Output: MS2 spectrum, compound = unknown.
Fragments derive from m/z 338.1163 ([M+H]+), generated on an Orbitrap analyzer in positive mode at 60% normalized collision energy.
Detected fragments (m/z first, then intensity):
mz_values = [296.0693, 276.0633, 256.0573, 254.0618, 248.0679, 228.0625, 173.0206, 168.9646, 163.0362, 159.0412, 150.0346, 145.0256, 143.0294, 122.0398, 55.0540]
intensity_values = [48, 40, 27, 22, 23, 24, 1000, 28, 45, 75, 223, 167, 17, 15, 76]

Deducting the [M+H]+ adduct from the precursor gives 338.1163 - 1.0073 = 337.1090 Da.
Taking C18H15F4NO from the 35 candidates at 5 ppm (+0.1 ppm error, RDBE 10).
Consistent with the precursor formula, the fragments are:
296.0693 C15H10F4NO+, loss of C3H6
173.0206 C8H4F3O+, loss of C10H12FN
150.0346 C8H5FNO+, loss of C10H11F3
145.0256 C7H4F3+, loss of C11H12FNO
55.0540 C4H7+, loss of C14H9F4NO
Rough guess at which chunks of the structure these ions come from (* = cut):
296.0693 *Cc1cc(F)ccc1N(*)C(=O)c1cccc(C(F)(F)F)c1
173.0206 *C(=O)c1cccc(C(F)(F)F)c1
145.0256 *c1cccc(C(F)(F)F)c1
55.0540 *CCC(*)C
It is (6-fluoro-2-methyl-3,4-dihydroquinolin-1(2H)-yl)[3-(trifluoromethyl)phenyl]methanone, C18H15F4NO; SMILES string CC1CCc2cc(F)ccc2N1C(=O)c1cccc(C(F)(F)F)c1.
